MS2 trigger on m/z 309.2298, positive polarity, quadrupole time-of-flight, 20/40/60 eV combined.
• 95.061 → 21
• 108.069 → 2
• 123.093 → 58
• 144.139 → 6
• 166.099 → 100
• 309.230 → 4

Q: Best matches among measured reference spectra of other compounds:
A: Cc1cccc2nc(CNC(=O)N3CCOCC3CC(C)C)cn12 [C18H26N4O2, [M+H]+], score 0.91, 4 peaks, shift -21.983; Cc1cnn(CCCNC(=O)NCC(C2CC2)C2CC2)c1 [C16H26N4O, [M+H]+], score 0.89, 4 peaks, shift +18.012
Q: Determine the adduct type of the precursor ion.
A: [M+H]+
Q: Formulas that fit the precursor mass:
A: C9H28N10S (+2.0 ppm), C16H28N4O2 (+4.2 ppm), C11H26F2N8 (-7.5 ppm), C15H32O6 (+8.5 ppm); 11 CHNOPSFCl formulas within 10 ppm
Q: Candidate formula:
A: C16H28N4O2
Q: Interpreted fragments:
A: 166.099 C8H12N3O+; 123.093 C7H11N2+; 95.061 C5H7N2+
Q: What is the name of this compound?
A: N-[1-(1-ethyl-1H-imidazol-2-yl)ethyl]-2-(propan-2-yl)-1,4-oxazepane-4-carboxamide
Q: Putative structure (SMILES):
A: CCn1ccnc1C(C)NC(=O)N1CCCOC(C(C)C)C1
